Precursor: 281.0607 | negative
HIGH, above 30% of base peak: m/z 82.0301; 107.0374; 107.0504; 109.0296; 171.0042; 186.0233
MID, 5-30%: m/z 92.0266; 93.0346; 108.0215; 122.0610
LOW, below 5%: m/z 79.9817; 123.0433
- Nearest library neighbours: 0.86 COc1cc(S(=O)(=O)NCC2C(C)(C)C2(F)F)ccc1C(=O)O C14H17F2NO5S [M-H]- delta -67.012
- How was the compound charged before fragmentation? [M-H]-
- Which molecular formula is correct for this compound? C12H14N2O4S
- What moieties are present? methoxy, sulfonamide, benzene ring
- Proposed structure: COc1cccc(S(=O)(=O)NCc2ocnc2C)c1
- Instrument: Bruker timsTOF Pro 2
- CE: 40 eV
- Collision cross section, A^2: 162.3
